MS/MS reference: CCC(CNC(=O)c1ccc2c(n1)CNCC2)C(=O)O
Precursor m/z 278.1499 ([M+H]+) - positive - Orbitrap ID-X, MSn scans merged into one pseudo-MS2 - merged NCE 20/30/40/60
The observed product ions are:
55.054=79%  79.054=10%  83.049=89%  105.069=6%  106.065=16%  116.049=8%  122.060=7%  131.060=7%  133.076=100%  134.060=7%  151.086=51%  160.087=14%  179.081=55%  190.097=85%  260.139=64%  278.150=37%
